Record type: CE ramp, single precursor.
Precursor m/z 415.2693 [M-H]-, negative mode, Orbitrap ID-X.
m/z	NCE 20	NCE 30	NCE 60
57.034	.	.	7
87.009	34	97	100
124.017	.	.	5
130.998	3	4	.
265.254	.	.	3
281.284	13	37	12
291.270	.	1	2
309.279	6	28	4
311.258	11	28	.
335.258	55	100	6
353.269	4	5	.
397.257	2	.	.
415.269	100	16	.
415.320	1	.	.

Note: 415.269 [C22H39O7-] is the top peak at low CE, replaced by 87.009 [C3H3O3-] once the energy is high.
1. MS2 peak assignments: 335.258 C21H35O3-; 311.258 C19H35O3-; 309.279 C20H37O2-; 281.284 C19H37O-; 87.009 C3H3O3-
2. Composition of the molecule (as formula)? C22H40O7
3. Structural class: Carboxylic acids and derivatives
4. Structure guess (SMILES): CCCCCCCCCCCCCCCCC(C(=O)O)C(O)(CC(=O)O)C(=O)O
5. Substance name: Agaric acid
6. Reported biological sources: Ischnoderma benzoinum
